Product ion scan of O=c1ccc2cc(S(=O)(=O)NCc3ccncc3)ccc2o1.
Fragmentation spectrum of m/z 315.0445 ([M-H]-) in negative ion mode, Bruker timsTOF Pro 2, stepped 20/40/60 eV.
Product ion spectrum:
mz, rel. int., Ion
64.9711, 0.03, HO2S-
78.0354, 0.03, C5H4N-
117.0351, 0.04, C8H5O-
145.0299, 0.65, C9H5O2-
163.9936, 0.04, C8H4O2S-
208.9920, 0.33, C9H5O4S-
315.0449, 1.00, C15H11N2O4S-
